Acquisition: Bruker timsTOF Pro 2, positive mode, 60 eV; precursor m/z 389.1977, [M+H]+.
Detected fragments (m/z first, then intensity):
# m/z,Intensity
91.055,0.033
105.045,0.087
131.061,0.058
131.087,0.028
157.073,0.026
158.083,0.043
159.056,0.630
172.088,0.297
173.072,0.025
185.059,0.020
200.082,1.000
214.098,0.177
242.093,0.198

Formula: C23H24N4O2
Smiles: Cc1nc(-c2ccncc2)[nH]c(=O)c1CCC(=O)NC1Cc2ccccc2C1C
